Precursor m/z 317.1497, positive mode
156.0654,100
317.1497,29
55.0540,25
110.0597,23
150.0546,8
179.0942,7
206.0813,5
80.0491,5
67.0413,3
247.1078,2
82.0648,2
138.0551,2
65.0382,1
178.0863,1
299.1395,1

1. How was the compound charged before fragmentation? [M+H]+
2. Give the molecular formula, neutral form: C17H20N2O4
3. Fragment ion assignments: 179.0942 C10H13NO2+, 150.0546 C8H8NO2+, 110.0597 C6H8NO+
4. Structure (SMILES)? CCCc1nc(C(=O)N2CC(C)Oc3ccc(OC)cc32)co1
5. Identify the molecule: 6-methoxy-2-methyl-4-(2-propyl-1,3-oxazole-4-carbonyl)-3,4-dihydro-2H-1,4-benzoxazine
6. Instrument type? Orbitrap ID-X
7. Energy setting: merged NCE 20/30/60
